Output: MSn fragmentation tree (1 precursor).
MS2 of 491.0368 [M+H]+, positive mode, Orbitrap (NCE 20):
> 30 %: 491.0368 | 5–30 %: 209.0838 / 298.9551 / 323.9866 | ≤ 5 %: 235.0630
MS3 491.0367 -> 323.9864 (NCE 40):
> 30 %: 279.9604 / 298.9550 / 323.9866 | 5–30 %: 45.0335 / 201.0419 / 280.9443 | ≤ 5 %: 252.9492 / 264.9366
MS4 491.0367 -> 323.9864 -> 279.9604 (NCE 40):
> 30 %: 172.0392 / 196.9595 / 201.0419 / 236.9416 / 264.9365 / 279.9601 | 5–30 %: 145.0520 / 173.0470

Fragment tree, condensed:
C22H21BrClN2O4+ -(C9H10ClN)-> C13H11BrNO4+ -(C2H4O)-> C11H7BrNO3+
Q: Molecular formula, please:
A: C22H20BrClN2O4
Q: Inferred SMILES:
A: C1CN(c2ccc(C)c(Cl)c2)CCN1C(=O)c1cc2cc(Br)cc(OC)c2oc1=O
Q: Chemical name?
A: 6-bromo-3-{[4-(3-chloro-4-methylphenyl)piperazin-1-yl]carbonyl}-8-methoxy-2H-chromen-2-one
